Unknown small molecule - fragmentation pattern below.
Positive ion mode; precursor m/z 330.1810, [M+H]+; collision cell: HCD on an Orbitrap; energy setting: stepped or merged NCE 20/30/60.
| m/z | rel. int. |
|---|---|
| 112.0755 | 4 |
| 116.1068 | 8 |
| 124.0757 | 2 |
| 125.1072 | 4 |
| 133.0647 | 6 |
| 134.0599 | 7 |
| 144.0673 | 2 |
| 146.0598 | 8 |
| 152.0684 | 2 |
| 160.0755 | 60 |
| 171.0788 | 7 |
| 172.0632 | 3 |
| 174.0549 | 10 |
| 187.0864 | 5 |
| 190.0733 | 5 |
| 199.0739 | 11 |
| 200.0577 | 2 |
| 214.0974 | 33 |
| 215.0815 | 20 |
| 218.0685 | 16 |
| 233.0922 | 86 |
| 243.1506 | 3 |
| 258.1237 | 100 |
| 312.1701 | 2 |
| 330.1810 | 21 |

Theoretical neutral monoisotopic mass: 329.1739. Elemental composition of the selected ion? C18H24N3O3+. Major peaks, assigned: 258.1237 C14H16N3O2+; 215.0815 C12H11N2O2+; 214.0974 C12H12N3O+. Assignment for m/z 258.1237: C14H16N3O2+. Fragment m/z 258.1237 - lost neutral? C4H8O. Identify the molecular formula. C18H23N3O3. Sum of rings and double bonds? 9. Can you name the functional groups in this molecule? amide, methoxy, benzene ring, morpholine, imidazole. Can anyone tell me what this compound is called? 4-[2-(3-methoxyphenyl)-5-methyl-1H-imidazole-4-carbonyl]-3,3-dimethylmorpholine. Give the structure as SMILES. COc1cccc(-c2nc(C(=O)N3CCOCC3(C)C)c(C)[nH]2)c1.
